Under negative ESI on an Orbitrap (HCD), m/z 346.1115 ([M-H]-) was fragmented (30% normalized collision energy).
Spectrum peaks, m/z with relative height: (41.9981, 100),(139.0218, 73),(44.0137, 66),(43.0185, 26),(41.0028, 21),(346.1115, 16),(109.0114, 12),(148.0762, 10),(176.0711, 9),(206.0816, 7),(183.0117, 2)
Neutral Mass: 347.1191
Precursor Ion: C18H20NO4S-
Fragments: 139.0218 C7H7OS-, 44.0137 CH2NO-, 43.0185 C2H3O-, 41.9981 CNO-, 41.0028 C2HO-
Formula: C18H21NO4S
Smiles: COc1ccc(C(CCO)NC(=O)c2cc3c(s2)CCOC3)cc1
